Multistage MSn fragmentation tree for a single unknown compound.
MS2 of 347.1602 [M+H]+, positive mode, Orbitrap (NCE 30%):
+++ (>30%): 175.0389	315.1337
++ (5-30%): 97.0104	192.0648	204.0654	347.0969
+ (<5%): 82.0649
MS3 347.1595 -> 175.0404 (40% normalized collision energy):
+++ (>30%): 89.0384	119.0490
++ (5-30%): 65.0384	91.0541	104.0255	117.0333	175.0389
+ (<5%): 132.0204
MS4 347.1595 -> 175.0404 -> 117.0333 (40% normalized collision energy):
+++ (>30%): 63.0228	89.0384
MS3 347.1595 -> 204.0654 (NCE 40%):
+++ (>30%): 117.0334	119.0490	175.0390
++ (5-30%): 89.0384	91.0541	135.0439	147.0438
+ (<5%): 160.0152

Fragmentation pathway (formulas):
C18H23N2O5+ -(C5H18NO5)-> C13H5N+
C18H23N2O5+ -(C7H13NO2)-> C11H10NO3+
1. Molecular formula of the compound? C18H22N2O5
2. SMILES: COC(=O)N1CCC(CNC(=O)c2cc3cccc(OC)c3o2)CC1
